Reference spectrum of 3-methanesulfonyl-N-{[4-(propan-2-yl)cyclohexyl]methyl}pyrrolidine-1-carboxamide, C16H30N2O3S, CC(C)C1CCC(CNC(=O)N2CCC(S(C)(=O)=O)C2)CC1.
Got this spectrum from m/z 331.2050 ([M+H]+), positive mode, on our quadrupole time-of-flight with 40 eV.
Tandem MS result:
m/z|intensità (%)|assegnazione
70.066|6|C4H8N+
121.033|6|C4H9O2S+
150.059|100|C5H12NO2S+
176.038|4|C6H10NO3S+
